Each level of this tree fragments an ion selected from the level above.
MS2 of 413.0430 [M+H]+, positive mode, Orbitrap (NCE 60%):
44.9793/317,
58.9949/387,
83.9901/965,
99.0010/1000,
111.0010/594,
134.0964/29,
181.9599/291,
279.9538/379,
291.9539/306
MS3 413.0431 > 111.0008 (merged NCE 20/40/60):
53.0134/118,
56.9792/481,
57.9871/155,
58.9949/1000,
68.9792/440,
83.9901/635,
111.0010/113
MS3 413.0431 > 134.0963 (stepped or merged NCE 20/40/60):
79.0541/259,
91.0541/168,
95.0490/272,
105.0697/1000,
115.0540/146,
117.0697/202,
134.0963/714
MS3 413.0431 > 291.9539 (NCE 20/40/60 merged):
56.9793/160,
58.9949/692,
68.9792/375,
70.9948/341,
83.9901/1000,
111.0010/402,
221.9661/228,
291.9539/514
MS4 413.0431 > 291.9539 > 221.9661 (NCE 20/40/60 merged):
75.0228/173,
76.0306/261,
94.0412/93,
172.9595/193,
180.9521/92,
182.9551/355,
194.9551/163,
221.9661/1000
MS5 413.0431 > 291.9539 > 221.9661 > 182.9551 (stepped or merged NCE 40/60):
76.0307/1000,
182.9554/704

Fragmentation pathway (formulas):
C19H18BrN4S+ -(C10H6BrN3S)-> C9H12N+
C19H18BrN4S+ -(C8H11N)-> C11H7BrN3S+
{"formula": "C19H17BrN4S", "smiles": "Brc1ccc(-c2nnc3sc(CNCCc4ccccc4)cn23)cc1"}
